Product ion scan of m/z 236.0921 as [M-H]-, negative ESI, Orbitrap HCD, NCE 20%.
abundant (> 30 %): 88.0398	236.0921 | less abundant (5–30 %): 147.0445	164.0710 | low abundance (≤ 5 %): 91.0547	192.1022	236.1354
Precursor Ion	C12H14NO4-
Fragments	192.1022 C11H14NO2-, 164.0710 C9H10NO2-, 147.0445 C9H7O2-, 88.0398 C3H6NO2-
Neutral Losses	CO2 (carbon dioxide) to 192.1022
Formula	C12H15NO4
Name	N-lactoyl-phenylalanine
Smiles	CC(O)C(=O)NC(Cc1ccccc1)C(=O)O
